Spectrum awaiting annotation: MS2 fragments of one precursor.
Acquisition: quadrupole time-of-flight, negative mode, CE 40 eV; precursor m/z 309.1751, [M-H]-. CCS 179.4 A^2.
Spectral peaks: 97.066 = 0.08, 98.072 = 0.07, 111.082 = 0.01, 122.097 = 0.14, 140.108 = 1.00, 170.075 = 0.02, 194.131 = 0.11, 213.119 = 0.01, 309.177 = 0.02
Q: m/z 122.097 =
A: C8H12N-
Q: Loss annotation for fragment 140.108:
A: C7H11N3S
Q: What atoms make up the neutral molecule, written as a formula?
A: C15H26N4OS
Q: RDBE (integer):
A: 5
Q: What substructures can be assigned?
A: amide
Q: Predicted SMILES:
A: CN(C)C(=O)C1(CNc2nc(C(C)(C)C)ns2)CCCC1
